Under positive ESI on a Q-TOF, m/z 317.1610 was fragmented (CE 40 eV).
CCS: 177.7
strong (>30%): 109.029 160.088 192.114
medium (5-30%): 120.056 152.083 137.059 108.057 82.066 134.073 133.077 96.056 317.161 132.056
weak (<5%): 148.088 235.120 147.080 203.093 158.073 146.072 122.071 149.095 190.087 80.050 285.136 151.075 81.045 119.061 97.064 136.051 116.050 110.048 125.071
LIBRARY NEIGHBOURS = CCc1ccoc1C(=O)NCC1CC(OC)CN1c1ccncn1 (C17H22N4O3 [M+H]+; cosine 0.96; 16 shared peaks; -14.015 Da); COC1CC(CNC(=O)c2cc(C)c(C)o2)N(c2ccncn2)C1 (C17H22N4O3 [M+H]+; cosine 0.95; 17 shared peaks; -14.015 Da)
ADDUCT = [M+H]+
NEUTRAL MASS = 316.1535
FORMULA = C16H20N4O3
FRAGMENTS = 192.114 C10H14N3O+, 160.088 C9H10N3+, 152.083 C7H10N3O+, 137.059 C8H9O2+, 120.056 C6H6N3+, 109.029 C6H5O2+, 108.057 C5H6N3+, 82.066 C5H8N+
SMILES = C(NC(=O)c1occc1C)C1CC(OC)CN1c1ccncn1
